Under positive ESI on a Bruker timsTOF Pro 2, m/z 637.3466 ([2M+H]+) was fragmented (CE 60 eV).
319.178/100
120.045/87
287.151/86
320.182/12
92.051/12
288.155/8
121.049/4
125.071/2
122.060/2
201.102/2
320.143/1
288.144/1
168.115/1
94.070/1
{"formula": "C16H22N4O3", "smiles": "C(COC)N1C(=O)NC2CN(C(=O)c3cccnc3C)CCC21"}
